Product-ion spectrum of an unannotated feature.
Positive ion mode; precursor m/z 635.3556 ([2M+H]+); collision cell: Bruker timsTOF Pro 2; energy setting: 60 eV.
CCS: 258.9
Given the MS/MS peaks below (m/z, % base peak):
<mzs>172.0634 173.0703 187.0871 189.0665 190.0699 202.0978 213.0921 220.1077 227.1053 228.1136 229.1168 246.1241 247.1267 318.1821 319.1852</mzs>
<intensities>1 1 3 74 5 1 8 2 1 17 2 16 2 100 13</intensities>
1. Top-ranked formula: C17H23N3O3
2. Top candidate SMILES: c12cc(C(=O)N(C)C3CC(OCC)C3)ccc1n(C)c(CO)n2
